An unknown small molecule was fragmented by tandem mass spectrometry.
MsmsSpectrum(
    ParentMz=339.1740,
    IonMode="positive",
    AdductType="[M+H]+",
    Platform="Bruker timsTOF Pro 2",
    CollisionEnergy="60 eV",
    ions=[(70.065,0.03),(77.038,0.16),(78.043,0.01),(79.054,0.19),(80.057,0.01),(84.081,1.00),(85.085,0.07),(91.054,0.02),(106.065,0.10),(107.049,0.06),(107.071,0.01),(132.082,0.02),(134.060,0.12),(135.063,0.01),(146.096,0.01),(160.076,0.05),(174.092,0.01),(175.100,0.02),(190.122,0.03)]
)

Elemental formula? C17H26N2O3S. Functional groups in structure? amide; sulfonamide; benzene ring; piperidine. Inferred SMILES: Cc1ccc(NC(=O)C(C)(C)C)cc1S(=O)(=O)N1CCCCC1.
